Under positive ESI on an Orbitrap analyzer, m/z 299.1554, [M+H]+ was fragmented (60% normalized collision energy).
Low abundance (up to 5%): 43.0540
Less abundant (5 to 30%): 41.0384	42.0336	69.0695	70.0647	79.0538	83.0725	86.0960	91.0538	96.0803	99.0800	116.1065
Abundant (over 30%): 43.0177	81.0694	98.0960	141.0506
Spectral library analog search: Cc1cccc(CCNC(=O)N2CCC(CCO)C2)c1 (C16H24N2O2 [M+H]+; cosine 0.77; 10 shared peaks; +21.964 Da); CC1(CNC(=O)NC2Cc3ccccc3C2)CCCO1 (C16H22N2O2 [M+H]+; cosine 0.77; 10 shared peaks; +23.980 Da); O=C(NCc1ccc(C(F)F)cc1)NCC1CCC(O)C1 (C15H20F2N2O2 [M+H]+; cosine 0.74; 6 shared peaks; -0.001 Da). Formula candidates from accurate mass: C11H27N2O3PS (+0.4 ppm), C10H21ClF2N6 (-1.0 ppm), C10H23FN4O3S (+2.1 ppm), C21H18N2 (+3.8 ppm), C15H20F2N2O2 (-3.9 ppm); 12 CHNOPSFCl formulas within 5 ppm. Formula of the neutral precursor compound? C15H20F2N2O2. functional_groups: urea, benzene ring. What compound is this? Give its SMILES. C1COC(C)(C)C1NC(=O)NCc1ccc(C(F)F)cc1.
